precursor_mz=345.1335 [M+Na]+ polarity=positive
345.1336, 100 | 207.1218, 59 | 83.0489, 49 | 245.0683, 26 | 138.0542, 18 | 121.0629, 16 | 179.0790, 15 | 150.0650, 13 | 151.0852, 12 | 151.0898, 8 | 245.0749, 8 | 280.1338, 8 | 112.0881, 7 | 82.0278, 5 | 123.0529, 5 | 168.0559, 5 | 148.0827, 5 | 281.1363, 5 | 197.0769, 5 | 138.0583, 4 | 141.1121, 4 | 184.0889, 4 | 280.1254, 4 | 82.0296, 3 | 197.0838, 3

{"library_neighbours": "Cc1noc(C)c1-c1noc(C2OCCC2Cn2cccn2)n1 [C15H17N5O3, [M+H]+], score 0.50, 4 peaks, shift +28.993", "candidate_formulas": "C15H19FN4O3 (+0.5 ppm), C11H18N10S (+1.9 ppm), C12H20F2N4O4 (-3.0 ppm); 37 CHNOPSFCl formulas within 10 ppm", "formula": "C15H19FN4O3", "smiles": "CN(C)Cc1nc(C(C)(C)NC(=O)c2ccc(F)cc2O)no1", "instrument": "Bruker timsTOF Pro 2", "collision_energy": "20/40/60 eV combined", "ccs": "180.4"}
